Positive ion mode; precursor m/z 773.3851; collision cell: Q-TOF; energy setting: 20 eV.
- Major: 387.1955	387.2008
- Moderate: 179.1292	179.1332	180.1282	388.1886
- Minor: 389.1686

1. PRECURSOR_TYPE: [2M+H]+
2. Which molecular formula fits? C19H26N6OS
3. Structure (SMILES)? CCC1CCc2nc(NC(=O)NC3CCN(c4cccnn4)CC3)sc2C1
